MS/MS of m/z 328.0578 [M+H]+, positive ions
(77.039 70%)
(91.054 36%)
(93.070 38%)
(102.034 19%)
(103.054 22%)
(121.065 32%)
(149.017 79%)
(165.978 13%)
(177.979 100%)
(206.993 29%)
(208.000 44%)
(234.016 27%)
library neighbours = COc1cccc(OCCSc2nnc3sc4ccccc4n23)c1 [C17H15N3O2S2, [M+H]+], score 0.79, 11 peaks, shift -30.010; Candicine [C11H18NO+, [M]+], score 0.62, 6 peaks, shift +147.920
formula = C16H13N3OS2
name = 3-[(2-phenoxyethyl)sulfanyl]-7-thia-2,4,5-triazatricyclo[6.4.0.0,2,6]dodeca-1(12),3,5,8,10-pentaene
smiles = c1ccc(OCCSc2nnc3sc4ccccc4n23)cc1
instrument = Bruker timsTOF Pro 2
collision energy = 40 eV
ccs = 171.9
